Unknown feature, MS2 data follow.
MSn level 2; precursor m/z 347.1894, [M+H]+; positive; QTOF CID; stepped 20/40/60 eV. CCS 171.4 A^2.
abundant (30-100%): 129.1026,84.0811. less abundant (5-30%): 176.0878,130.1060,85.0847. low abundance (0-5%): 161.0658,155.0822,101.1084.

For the [M+H]+ case the neutral comes to 347.1894 - 1.0073 = 346.1821 Da.
Candidates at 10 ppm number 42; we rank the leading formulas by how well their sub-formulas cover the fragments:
C10H22N10O4 -1.2 ppm, 94%
C15H24F2N4O3 +1.4 ppm, 94%
C11H23FN10S +2.7 ppm, 94%
C18H23FN4O2 +4.7 ppm, 93%
Fragment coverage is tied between C18H23FN4O2 and C10H22N10O4; the assignment is C18H23FN4O2 (+4.7 ppm, RDBE 9).
Identify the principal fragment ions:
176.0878 C11H11FN+, loss of C7H13N3O2
129.1026 C6H13N2O+, loss of C12H11FN2O
84.0811 C5H10N+, loss of C13H14FN3O2
Fragment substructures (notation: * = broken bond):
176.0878 *CCc1cn(C)c2cc(F)ccc12
129.1026 *NC1CCCCNC1=O
Assigned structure C1CCCNC(=O)C1NC(=O)NCCc1cn(C)c2cc(F)ccc12; molecular formula C18H23FN4O2.
